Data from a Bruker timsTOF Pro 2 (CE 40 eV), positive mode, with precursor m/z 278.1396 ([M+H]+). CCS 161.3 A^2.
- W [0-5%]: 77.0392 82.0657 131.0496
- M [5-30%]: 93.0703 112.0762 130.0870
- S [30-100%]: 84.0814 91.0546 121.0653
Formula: C15H19NO4
Smiles: COc1ccccc1CC(=O)N1CCC(C)(C(=O)O)C1
